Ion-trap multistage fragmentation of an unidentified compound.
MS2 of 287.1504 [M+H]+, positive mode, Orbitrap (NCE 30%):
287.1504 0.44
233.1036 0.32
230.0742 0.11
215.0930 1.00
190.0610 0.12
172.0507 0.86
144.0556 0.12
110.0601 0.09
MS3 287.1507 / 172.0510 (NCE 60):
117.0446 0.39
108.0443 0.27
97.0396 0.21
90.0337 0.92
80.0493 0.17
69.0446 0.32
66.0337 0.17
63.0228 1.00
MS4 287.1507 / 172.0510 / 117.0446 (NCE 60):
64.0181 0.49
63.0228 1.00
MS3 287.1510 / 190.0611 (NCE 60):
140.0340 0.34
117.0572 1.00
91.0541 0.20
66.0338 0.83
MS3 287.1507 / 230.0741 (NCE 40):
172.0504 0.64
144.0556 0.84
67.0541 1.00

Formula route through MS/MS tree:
C15H19N4O2+, minus C6H13NO gives C9H6N3O+, minus C2HNO gives C7H5N2+
{"formula": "C15H18N4O2", "smiles": "n1(-c2cc(C(=O)N3CCOCCC3C)ccn2)cccn1"}
